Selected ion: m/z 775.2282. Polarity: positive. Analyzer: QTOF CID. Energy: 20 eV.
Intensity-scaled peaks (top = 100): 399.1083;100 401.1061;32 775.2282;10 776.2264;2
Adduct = [2M+Na]+
Neutral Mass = 376.1190
Formula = C19H21ClN2O4
